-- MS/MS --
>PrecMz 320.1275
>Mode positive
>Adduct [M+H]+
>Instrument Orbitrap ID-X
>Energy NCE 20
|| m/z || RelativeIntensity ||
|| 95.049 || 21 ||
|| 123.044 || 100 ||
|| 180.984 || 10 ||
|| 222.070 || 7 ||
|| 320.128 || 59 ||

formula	C20H17NO3
fragments	123.044 C7H7O2+; 95.049 C6H7O+
name	N-[4-(2-methoxyphenoxy)phenyl]benzamide
smiles	COc1ccccc1Oc1ccc(NC(=O)c2ccccc2)cc1
